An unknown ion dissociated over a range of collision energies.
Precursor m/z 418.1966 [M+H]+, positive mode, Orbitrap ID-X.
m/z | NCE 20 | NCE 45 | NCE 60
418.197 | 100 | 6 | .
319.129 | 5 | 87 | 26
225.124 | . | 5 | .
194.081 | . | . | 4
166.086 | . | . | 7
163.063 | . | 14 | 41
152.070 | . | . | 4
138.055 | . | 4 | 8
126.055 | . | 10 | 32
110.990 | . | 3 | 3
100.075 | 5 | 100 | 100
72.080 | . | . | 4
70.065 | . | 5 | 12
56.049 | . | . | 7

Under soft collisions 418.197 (C21H28N3O6+) leads; under hard collisions 100.075 (C5H10NO+) leads.
1. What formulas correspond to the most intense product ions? 319.129 C16H19N2O5+, 163.063 C9H9NO2+, 126.055 C6H8NO2+, 100.075 C5H10NO+, 70.065 C4H8N+
2. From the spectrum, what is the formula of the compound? C21H27N3O6
3. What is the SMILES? COc1ccc(NC(=O)Cn2cc(OC)c(=O)cc2CN2CCOCC2)cc1OC
